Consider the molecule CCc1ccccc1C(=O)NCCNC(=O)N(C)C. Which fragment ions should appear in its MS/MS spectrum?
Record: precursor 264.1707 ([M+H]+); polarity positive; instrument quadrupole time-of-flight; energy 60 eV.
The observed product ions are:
30-100% | 77.039	79.055	103.055	105.070
5-30% | 91.055	115.055	133.065
0-5% | 72.045
Ion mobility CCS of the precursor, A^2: 164.6
